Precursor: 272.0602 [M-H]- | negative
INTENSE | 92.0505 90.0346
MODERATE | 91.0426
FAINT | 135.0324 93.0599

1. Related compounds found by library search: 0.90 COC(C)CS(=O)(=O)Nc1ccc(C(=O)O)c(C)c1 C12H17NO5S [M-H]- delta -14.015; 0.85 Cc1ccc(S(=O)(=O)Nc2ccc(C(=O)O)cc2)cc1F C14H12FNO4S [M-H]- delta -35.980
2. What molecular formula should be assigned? C11H15NO5S
3. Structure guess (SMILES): COC(C)CS(=O)(=O)Nc1ccc(C(=O)O)cc1
4. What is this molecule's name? 4-(2-methoxypropanesulfonamido)benzoic acid
5. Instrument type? Bruker timsTOF Pro 2
6. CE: 60 eV
7. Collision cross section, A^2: 158.3
